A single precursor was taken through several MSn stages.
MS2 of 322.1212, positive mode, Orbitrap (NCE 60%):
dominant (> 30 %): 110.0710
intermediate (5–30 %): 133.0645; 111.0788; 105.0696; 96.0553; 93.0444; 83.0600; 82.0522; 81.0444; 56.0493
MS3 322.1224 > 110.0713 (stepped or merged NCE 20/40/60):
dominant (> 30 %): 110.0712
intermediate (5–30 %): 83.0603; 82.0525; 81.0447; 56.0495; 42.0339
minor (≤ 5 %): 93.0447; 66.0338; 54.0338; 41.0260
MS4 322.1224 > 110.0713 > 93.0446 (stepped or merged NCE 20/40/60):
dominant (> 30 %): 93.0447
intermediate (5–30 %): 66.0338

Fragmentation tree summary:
C15H20N3O3S+ -(C10H12O3S)-> C5H8N3+ -(H3N)-> C5H5N2+
ADDUCT	[M+H]+
FORMULA	C15H19N3O3S
SMILES	CN(c1ccn(C)n1)S(=O)(=O)c1ccc2c(c1)CC(C)(C)O2
